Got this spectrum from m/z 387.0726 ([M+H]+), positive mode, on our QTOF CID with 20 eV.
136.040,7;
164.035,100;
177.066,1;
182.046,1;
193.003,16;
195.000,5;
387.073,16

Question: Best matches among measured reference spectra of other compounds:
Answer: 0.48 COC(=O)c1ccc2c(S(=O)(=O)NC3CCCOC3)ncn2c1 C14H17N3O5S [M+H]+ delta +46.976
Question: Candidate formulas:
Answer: C17H14ClF3N2O3 (+2.1 ppm), C23H9F3N2O (-3.6 ppm), C13H7FN10O4 (+4.5 ppm), C17H17Cl2F5 (+6.7 ppm), C16H11F5N4S (+7.4 ppm); 206 CHNOPSFCl formulas within 10 ppm
Question: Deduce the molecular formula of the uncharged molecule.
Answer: C17H14ClF3N2O3
Question: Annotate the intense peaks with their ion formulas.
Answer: 193.003 C8H5ClF3+; 164.035 C8H6NO3+; 136.040 C7H6NO2+
Question: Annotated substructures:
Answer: amide, benzene ring, pyridine, trifluoromethyl, aryl chloride
Question: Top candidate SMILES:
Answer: CN(C(=O)c1ccc2c(n1)OCCO2)C(c1ccc(Cl)cc1)C(F)(F)F
